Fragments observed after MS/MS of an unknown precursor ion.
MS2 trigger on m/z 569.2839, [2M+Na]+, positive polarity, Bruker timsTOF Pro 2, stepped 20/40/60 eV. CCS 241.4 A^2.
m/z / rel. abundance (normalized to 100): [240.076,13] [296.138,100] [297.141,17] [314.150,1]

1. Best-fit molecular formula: C15H19N3O2
2. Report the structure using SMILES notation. Cc1cc(C(=O)N(Cc2ccccn2)C(C)(C)C)on1
3. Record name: N-tert-butyl-3-methyl-N-[(pyridin-2-yl)methyl]-1,2-oxazole-5-carboxamide
